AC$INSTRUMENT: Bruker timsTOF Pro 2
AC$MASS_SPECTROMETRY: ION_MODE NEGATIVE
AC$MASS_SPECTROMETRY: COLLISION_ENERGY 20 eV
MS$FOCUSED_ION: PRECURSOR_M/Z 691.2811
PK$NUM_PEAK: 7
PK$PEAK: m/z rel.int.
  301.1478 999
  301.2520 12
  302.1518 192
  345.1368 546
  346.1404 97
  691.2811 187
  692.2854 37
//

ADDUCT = [2M-H]-
NEUTRAL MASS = 346.1441
FORMULA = C17H19FN4O3
FRAGMENTS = 345.1368 C17H18FN4O3-
RDBE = 10
